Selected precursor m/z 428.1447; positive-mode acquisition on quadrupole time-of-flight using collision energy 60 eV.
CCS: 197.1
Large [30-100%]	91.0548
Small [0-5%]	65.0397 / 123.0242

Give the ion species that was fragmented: [M+H]+. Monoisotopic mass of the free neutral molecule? 427.1366. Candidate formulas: C22H22FN3O3S (+1.9 ppm), C17H29Cl2FN3O2P (+3.7 ppm), C15H25ClF2N5O3P (+5.3 ppm), C19H24Cl2FN5O (+7.6 ppm), C10H28ClFN7O4PS (+9.5 ppm); 195 CHNOPSFCl formulas within 10 ppm. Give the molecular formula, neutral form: C22H22FN3O3S. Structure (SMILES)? O=S(=O)(Cc1ccccc1)N1CCC2(CC1)CC2c1nnc(-c2cccc(F)c2)o1.
